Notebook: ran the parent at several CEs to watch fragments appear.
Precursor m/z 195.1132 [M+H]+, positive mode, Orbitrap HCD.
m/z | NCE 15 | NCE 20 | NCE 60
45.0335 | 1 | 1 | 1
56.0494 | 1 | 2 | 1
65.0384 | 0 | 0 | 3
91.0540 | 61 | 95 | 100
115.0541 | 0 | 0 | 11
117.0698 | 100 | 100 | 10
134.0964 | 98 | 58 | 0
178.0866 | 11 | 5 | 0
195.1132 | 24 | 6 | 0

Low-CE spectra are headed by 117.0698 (C9H9+); high-CE spectra are headed by 91.0540 (C7H7+).
1. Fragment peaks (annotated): 178.0866 C10H12NO2+; 134.0964 C9H12N+; 117.0698 C9H9+; 115.0541 C9H7+; 91.0540 C7H7+
2. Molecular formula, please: C10H14N2O2
3. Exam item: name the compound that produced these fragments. Solriamfetol
4. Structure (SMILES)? NC(=O)OCC(N)Cc1ccccc1
